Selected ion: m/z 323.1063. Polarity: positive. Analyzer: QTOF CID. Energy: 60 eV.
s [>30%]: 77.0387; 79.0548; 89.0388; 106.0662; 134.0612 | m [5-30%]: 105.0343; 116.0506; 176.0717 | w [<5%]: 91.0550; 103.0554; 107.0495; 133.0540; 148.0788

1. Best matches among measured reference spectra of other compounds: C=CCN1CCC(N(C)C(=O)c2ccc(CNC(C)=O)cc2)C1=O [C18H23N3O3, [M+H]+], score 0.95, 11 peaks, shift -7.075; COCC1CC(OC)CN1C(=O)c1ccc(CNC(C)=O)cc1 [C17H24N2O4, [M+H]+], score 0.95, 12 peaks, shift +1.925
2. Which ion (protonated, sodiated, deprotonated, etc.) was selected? [M+H]+
3. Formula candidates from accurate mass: C15H18N2O4S (+0.9 ppm), C11H18N2O9 (-6.9 ppm), C15H19ClN4S (-8.9 ppm); 69 CHNOPSFCl formulas within 10 ppm
4. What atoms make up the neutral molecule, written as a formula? C15H18N2O4S
5. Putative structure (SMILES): CC(=O)NCc1ccc(C(=O)NC2(C(=O)O)CCSC2)cc1
